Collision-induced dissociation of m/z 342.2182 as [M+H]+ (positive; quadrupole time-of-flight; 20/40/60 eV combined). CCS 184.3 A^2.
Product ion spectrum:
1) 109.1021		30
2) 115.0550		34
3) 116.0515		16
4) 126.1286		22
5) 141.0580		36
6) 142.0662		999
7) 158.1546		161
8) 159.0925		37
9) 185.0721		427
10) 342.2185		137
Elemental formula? C20H27N3O2
Proposed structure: COCCC1(CNC(=O)NCc2cccc3cccnc23)CCCC1
